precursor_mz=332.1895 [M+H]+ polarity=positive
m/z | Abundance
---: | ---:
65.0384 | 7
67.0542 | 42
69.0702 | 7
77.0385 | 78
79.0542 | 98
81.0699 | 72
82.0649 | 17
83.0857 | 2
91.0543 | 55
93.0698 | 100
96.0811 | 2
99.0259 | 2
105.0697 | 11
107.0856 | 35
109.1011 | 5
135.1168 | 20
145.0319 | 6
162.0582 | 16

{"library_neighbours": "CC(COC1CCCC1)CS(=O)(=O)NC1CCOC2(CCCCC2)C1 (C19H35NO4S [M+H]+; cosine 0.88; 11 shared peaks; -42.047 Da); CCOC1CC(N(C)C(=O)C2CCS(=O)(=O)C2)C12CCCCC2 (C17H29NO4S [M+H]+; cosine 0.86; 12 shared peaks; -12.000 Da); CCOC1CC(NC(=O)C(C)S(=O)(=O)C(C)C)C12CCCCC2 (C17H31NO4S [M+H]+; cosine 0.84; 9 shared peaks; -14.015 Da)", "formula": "C16H29NO4S", "precursor_ion": "C16H30NO4S+", "rdbe": "3", "smiles": "O=C(CCCC1CCCCC1)NCC1(O)CCS(=O)(=O)CC1", "name": "4-cyclohexyl-N-[(4-hydroxy-1,1-dioxo-1lambda6-thian-4-yl)methyl]butanamide", "instrument": "Bruker timsTOF Pro 2", "collision_energy": "60 eV", "ccs": "186.6"}
